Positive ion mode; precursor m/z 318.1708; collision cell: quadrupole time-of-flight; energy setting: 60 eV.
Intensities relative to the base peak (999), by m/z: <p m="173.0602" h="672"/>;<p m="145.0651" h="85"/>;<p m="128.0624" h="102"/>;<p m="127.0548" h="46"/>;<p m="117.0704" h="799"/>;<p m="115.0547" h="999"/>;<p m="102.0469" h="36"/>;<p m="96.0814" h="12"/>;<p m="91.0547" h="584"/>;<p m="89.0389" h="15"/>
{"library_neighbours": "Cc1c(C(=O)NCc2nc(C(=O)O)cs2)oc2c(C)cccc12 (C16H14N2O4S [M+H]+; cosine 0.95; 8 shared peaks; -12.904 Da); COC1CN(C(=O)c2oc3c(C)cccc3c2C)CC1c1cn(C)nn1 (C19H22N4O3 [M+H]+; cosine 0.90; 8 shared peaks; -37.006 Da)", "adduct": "[M+H]+", "neutral_mass": "317.1627", "formula": "C18H23NO4", "rdbe": "8", "groups": "amide; alcohol; methoxy; benzene ring; pyrrolidine; furan", "smiles": "COCC1(CO)CCN(C(=O)c2oc3c(C)cccc3c2C)C1"}
